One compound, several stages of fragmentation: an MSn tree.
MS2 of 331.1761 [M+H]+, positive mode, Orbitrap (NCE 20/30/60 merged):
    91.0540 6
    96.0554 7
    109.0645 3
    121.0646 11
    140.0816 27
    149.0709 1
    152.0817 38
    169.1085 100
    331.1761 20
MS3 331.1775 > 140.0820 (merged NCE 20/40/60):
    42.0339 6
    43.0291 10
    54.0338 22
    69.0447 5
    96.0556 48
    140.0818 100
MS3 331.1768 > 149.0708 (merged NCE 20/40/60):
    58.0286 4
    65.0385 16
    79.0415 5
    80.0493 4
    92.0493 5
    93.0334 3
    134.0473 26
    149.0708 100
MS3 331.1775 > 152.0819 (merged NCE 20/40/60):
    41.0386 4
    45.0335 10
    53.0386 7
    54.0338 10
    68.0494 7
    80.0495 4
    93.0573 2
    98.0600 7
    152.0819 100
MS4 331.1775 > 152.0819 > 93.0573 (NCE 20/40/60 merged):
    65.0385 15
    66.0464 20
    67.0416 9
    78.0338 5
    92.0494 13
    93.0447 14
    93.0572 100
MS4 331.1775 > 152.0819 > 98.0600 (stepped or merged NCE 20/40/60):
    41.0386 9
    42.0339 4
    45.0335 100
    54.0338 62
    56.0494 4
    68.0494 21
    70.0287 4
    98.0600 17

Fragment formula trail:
C17H23N4O3+ -(C11H13NO2)-> C6H10N3O+
C17H23N4O3+ -(C10H13NO2)-> C7H10N3O+ -(C2H2N2)-> C5H8NO+
Question: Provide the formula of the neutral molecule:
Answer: C17H22N4O3
Question: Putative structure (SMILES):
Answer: COc1ccccc1CCC(=O)NCc1nnc2n1CCOCC2
